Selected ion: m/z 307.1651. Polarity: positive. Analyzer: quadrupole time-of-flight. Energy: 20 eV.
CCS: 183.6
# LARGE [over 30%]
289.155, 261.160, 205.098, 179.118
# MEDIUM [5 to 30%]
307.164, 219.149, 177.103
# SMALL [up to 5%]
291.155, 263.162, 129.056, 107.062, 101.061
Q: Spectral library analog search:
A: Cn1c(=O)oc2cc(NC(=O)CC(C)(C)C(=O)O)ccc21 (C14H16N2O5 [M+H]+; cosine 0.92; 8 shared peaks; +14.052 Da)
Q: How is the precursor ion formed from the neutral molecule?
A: [M+H]+
Q: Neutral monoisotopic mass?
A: 306.1580
Q: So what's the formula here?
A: C16H22N2O4
Q: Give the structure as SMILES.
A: CC(C)C(=O)Nc1ccc(NC(=O)CC(C)(C)C(=O)O)cc1
